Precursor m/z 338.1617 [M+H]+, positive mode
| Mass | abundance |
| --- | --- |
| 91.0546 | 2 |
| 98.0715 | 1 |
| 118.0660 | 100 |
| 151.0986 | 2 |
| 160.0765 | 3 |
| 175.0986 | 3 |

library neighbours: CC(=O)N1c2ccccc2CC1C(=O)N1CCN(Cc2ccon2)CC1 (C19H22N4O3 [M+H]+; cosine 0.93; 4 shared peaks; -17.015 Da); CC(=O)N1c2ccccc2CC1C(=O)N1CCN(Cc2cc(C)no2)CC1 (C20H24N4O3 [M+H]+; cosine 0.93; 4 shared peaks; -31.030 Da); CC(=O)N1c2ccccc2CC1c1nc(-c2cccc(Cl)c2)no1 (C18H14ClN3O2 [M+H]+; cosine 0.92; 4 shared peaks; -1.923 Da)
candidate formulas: C13H22F3N5S (-1.1 ppm), C12H25Cl2N7 (-1.3 ppm), C18H19N5O2 (+1.6 ppm), C18H27NOS2 (+3.0 ppm), C17H23NO6 (+5.6 ppm); 38 CHNOPSFCl formulas within 10 ppm
formula: C18H19N5O2
fragments: 118.0660 C8H8N+
diagnostic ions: 91.0546 = benzyl/tropylium
groups: amide; nitrile; benzene ring; pyrazole
name: (2S)-1-acetyl-N-[1-(2-cyanoethyl)-5-methyl-1H-pyrazol-3-yl]-2,3-dihydro-1H-indole-2-carboxamide
smiles: CC(=O)N1c2ccccc2CC1C(=O)Nc1cc(C)n(CCC#N)n1
instrument: Bruker timsTOF Pro 2
collision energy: 40 eV
ccs: 184.5
